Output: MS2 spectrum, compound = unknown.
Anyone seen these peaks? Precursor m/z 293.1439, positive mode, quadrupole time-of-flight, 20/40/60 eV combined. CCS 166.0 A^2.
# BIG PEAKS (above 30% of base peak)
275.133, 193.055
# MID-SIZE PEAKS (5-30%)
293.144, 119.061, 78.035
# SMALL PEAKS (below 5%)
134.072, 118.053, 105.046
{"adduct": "[M+H]+", "formula": "C14H20N4OS", "smiles": "CCC(O)(CC)CSc1nnc(-c2ccccn2)n1C"}
